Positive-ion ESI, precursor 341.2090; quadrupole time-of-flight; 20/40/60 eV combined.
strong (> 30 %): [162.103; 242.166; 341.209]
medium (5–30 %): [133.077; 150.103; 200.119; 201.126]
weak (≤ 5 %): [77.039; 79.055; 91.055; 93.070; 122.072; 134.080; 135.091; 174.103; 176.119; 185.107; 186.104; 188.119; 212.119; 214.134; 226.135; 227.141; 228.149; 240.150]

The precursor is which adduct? [M+H]+
What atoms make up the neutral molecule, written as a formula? C18H24N6O
RDB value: 10
Key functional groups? aniline nitrogen, pyrrolidine, pyrimidine
Structure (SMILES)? Cn1c(C2C(C3CC3)CCN2c2ncc3c(n2)CCCC3)n[nH]c1=O
